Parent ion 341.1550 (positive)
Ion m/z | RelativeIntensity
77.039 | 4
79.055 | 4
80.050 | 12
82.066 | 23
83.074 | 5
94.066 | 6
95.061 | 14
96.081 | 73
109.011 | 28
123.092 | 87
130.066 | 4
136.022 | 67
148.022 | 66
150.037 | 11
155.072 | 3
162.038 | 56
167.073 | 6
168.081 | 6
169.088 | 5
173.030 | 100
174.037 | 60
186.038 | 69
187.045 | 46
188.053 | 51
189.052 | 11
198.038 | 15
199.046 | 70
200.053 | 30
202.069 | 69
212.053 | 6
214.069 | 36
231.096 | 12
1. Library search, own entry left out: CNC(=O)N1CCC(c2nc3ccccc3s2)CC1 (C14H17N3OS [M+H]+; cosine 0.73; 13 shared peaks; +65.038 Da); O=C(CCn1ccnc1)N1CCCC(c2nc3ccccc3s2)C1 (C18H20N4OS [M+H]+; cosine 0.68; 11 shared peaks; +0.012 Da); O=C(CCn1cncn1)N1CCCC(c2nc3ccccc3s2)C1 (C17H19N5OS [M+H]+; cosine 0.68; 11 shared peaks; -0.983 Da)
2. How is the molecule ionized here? [M+H]+
3. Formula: C17H20N6S
4. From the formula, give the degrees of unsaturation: 11
5. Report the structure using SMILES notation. c1ccc2sc(C3CCCCN3Cc3nnnn3C3CC3)nc2c1
6. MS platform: Bruker timsTOF Pro 2
7. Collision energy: 60 eV
8. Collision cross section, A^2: 177.5
